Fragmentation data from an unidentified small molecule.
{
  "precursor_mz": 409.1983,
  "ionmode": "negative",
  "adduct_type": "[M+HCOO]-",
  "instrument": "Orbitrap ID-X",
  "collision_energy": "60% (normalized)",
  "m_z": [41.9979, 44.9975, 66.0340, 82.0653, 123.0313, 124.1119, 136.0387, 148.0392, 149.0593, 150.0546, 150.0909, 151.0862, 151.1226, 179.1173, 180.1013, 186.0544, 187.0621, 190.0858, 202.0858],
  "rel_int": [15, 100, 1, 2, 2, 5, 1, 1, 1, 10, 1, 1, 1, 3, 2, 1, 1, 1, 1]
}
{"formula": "C19H28N2O5", "smiles": "COC(=O)C(CC(C)C)NC(=O)CCCNC(=O)c1ccc(OC)cc1"}
